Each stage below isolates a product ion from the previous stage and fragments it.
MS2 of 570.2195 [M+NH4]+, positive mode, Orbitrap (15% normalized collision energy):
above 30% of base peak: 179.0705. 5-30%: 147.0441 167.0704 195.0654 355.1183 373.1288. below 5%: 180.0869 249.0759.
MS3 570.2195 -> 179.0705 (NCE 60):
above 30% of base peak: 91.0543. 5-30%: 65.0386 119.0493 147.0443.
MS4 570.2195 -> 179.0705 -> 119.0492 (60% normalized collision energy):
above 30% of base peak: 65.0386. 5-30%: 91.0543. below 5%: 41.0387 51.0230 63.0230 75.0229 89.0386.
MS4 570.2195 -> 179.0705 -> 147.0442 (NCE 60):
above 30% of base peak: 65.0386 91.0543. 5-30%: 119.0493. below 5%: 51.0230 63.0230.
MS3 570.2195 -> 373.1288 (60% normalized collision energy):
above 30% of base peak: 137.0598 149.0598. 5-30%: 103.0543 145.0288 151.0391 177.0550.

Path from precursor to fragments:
C26H36NO13+ -(C16H25NO10)-> C10H11O3+ -(C2H4O2)-> C8H7O+
C26H36NO13+ -(C16H25NO10)-> C10H11O3+ -(CH4O)-> C9H7O2+
C26H36NO13+ -(C6H15NO6)-> C20H21O7+
FORMULA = C26H32O13
SMILES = COc1cc(C2OCC3(O)C(c4ccc(OC5OC(CO)C(O)C(O)C5O)c(OC)c4)OCC23O)ccc1O
NAME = Prinsepiol-4-O-Beta-D-Glucopyranoside
